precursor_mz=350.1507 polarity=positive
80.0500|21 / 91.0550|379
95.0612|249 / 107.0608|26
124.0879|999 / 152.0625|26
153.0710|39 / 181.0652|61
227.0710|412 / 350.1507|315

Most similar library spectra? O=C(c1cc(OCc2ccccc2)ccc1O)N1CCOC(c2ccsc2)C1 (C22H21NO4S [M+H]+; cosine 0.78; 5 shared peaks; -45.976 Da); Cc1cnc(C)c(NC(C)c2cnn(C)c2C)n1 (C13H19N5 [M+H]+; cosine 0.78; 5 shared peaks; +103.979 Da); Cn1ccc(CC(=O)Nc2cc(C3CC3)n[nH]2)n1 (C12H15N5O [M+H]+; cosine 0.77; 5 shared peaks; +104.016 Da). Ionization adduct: [M+H]+. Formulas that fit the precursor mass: C11H21FN7O3P (+1.9 ppm), C20H19N3O3 (+2.2 ppm), C10H17F6N7 (-4.4 ppm), C10H25F2N5O2S2 (+4.7 ppm), C20H19F4N (-5.6 ppm); 64 CHNOPSFCl formulas within 10 ppm. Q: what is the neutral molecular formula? C20H19N3O3. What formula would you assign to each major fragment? 227.0710 C14H11O3+; 181.0652 C13H9O+; 153.0710 C12H9+; 124.0879 C6H10N3+; 95.0612 C5H7N2+; 91.0550 C7H7+. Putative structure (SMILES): O=C(c1cc(OCc2ccccc2)ccc1O)N1CCc2[nH]ncc2C1. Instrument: Bruker timsTOF Pro 2. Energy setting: 20/40/60 eV combined. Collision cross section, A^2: 182.6.
